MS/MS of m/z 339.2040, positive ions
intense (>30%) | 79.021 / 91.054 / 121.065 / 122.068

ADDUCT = [M+Na]+
CANDIDATE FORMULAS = C19H28N2O2 (-0.9 ppm), C14H29ClN6 (+1.8 ppm), C12H28N8S (-3.1 ppm), C12H25FN8O (+3.9 ppm), C16H29FN2O3 (-4.6 ppm); 7 CHNOPSFCl formulas within 5 ppm
FORMULA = C19H28N2O2
DIAGNOSTIC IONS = 91.054 = benzyl/tropylium
NAME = N-[3-(2-benzylpyrrolidin-1-yl)-3-oxopropyl]-2,2-dimethylpropanamide
SMILES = c1cccc(CC2CCCN2C(=O)CCNC(=O)C(C)(C)C)c1
INSTRUMENT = Orbitrap ID-X
COLLISION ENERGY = NCE 60
